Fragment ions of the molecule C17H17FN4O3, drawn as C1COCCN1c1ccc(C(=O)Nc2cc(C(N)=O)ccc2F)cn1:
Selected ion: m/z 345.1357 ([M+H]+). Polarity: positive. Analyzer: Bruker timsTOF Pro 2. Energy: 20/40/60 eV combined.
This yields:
strong (>30%): 191.0823 328.1096 [C17H15FN3O3+] 345.1365 [C17H18FN4O3+]
medium (5-30%): 119.0612 147.0563 189.0667
weak (<5%): 78.0349 92.0505 136.0765 272.0835 [C14H11FN3O2+] 284.0837 [C15H11FN3O2+] 301.1113 [C15H14FN4O2+]
